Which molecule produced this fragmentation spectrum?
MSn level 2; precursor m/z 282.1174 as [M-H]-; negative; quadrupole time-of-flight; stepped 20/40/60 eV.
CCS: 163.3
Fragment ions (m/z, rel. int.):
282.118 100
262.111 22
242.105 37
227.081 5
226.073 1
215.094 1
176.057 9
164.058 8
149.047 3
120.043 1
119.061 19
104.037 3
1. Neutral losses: FH (hydrogen fluoride) to 262.111
2. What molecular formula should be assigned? C12H15F2N5O
3. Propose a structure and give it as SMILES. CC1CN(c2nc3c(cnn3C)c(=O)[nH]2)CCC1(F)F
4. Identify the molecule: 6-(4,4-difluoro-3-methylpiperidin-1-yl)-1-methyl-1H,4H,5H-pyrazolo[3,4-d]pyrimidin-4-one
